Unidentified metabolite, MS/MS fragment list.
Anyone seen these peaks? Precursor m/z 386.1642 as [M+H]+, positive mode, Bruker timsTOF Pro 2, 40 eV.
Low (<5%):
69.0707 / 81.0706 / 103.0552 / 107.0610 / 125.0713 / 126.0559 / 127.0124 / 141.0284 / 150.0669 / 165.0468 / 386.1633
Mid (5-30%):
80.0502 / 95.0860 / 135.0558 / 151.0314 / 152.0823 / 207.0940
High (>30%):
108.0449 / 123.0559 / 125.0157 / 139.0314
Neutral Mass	385.1557
Fragments	139.0314 C8H8Cl+, 135.0558 C7H7N2O+, 125.0157 C7H6Cl+, 123.0559 C6H7N2O+, 108.0449 C6H6NO+
Diagnostic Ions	125.0157 = chlorobenzyl
Formula	C21H24ClN3O2
Groups	amide; benzene ring; pyrimidine; aryl chloride
Smiles	O=C(N1CCc2nc[nH]c(=O)c2C1)C1(Cc2cccc(Cl)c2)CCCCC1
